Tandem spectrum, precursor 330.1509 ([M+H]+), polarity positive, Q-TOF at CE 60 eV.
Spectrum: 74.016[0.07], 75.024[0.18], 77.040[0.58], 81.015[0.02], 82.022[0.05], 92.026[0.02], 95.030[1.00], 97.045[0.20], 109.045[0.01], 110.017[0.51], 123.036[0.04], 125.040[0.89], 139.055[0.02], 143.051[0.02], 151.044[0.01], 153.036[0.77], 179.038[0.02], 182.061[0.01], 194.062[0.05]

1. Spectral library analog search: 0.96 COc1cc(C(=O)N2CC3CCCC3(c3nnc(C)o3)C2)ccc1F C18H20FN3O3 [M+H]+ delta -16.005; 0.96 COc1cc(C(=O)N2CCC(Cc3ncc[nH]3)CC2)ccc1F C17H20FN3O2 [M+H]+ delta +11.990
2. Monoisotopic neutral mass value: 329.1427
3. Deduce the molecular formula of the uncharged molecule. C19H20FNO3
4. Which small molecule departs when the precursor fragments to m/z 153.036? C11H15NO
5. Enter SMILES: COc1cc(C(=O)N2CCC(Oc3ccccc3)CC2)ccc1F
6. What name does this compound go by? 1-(4-fluoro-3-methoxybenzoyl)-4-phenoxypiperidine
